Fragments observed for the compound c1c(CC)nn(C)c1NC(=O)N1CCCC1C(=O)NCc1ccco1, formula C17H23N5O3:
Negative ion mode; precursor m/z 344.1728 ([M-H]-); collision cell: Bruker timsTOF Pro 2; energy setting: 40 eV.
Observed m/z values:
peak(96.0441, 58) (C5H6NO-)
peak(113.0716, 284) (C5H9N2O-)
peak(193.0985, 1000) (C10H13N2O2-)
